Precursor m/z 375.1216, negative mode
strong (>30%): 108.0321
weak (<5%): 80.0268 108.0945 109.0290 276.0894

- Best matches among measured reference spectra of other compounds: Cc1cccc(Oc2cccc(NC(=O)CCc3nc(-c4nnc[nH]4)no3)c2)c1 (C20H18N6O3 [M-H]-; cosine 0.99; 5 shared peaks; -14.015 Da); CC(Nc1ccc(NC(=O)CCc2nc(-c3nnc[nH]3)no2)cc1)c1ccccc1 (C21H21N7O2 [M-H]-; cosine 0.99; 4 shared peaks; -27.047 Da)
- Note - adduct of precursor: [M-H]-
- Exact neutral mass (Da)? 376.1284
- Determine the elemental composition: C19H16N6O3
- What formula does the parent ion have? C19H15N6O3-
- Tentative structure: O=C(CCc1nc(-c2nnc[nH]2)no1)Nc1ccc(Oc2ccccc2)cc1
- Instrument: Bruker timsTOF Pro 2
- CE: 20 eV
- CCS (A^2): 196.4
